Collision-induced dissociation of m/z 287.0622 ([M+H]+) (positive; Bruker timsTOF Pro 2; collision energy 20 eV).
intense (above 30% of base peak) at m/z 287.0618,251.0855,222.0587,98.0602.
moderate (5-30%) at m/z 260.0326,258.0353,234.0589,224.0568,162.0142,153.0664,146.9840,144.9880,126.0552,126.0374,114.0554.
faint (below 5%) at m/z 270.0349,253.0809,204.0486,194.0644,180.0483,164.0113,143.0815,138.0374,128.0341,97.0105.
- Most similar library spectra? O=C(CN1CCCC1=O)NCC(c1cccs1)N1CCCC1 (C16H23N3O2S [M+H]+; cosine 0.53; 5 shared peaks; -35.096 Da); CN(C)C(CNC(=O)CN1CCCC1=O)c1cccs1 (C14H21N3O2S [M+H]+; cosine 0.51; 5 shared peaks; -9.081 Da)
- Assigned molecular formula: C12H15ClN2O2S
- Fragment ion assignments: 258.0353 C11H13ClNO2S+, 251.0855 C12H15N2O2S+, 234.0589 C12H12NO2S+, 222.0587 C11H12NO2S+, 144.9880 C6H6ClS+, 126.0552 C6H8NO2+, 126.0374 C6H8NS+, 98.0602 C5H8NO+
- Losses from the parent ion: ClH (hydrogen chloride) to 251.0855
- Molecule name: N-[2-(5-chlorothiophen-2-yl)ethyl]-6-oxopiperidine-3-carboxamide
- What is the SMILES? O=C1CCC(C(=O)NCCc2ccc(Cl)s2)CN1
